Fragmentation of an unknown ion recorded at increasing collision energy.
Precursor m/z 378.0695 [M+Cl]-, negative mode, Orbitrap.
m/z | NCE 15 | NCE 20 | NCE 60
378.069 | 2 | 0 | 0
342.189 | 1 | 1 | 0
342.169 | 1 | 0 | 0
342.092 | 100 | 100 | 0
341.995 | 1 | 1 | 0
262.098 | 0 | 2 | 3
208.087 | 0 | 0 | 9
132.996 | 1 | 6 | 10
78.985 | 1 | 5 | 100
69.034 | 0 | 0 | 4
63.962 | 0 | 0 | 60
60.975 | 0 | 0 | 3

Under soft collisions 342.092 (C17H16N3O3S-) leads; under hard collisions 78.985 (CH3O2S-) leads.
Which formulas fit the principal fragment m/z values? 342.092 C17H16N3O3S-, 132.996 C4H5O3S-, 78.985 CH3O2S-, 63.962 O2S-
Which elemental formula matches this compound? C17H17N3O3S
Putative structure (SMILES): c12ccccc1n(-c1ccc(NC(=O)CCS(C)(=O)=O)cc1)cn2
